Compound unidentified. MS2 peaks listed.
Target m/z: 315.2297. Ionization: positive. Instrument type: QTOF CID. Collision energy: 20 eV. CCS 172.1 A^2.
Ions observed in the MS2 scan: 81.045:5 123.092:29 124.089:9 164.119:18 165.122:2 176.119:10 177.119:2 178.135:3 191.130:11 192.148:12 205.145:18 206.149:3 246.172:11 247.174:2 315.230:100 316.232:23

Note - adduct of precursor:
[M+H]+
Molecular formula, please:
C17H26N6
SMILES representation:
CC(C)n1nccc1CN1CCCC1c1ccc(N(C)C)nn1
